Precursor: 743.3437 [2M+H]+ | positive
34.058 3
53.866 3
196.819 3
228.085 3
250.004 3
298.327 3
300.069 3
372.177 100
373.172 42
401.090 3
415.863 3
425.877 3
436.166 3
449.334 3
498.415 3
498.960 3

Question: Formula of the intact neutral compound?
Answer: C20H25N3O2S
Question: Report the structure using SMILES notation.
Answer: CCCn1c(SCC2CC3(CCC3)C(=O)O2)nnc1-c1cccc(C)c1
Question: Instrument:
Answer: Bruker timsTOF Pro 2
Question: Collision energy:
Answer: 20 eV
Question: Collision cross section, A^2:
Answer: 259.1
